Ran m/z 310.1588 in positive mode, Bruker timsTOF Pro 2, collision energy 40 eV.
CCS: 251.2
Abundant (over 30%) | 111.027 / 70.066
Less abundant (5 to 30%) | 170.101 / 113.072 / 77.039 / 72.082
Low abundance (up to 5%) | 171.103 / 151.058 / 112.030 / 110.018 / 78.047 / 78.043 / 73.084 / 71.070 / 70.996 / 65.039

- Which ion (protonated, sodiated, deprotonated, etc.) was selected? [M+H]+
- What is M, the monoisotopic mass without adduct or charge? 309.1511
- Which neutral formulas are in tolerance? C15H23N3O2S (+1.4 ppm), C11H23N3O7 (-6.7 ppm), C12H27N3O2S2 (-9.5 ppm); 26 CHNOPSFCl formulas within 10 ppm
- Deduce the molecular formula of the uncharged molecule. C15H23N3O2S
- Assign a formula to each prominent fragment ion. 170.101 C9H16NS+; 113.072 C5H9N2O+; 111.027 C6H7S+; 72.082 C4H10N+; 70.066 C4H8N+
- Which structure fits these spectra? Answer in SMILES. O=C(N)N1CCCC1C(=O)N(CCC)CCc1cccs1
